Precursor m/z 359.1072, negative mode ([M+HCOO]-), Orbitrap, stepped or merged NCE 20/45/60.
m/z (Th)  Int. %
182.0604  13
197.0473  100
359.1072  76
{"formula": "C17H18N2O2S"}
